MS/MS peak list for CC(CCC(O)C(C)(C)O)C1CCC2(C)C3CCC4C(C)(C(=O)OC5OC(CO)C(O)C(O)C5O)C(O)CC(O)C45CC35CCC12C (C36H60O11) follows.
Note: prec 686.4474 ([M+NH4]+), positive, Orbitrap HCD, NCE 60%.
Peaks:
81.0696 79 C6H9+
93.0696 63 C7H9+
95.0853 87 C7H11+
105.0696 100 C8H9+
107.0853 91 C8H11+
109.1009 62 C8H13+
119.0853 70 C9H11+
121.1010 62 C9H13+
131.0853 77 C10H11+
133.1009 65 C10H13+
135.1167 58 C10H15+
143.0854 49 C11H11+
145.1010 84 C11H13+
147.1166 55 C11H15+
157.1009 38 C12H13+
159.1166 82 C12H15+
